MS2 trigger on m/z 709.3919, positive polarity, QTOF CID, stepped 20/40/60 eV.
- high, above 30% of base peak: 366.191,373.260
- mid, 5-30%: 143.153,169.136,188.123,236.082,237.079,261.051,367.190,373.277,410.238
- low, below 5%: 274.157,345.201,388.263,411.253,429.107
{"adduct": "[2M+Na]+", "formula": "C18H25N5O2", "smiles": "O=C(NCCc1ccn(-c2ccccc2)n1)NCCN1CCOCC1"}
